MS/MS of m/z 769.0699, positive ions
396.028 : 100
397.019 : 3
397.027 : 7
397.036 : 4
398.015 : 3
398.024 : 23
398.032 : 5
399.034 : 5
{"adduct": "[2M+Na]+", "formula": "C16H12ClN5O2S", "instrument": "Bruker timsTOF Pro 2", "collision_energy": "40 eV", "ccs": "257.2"}
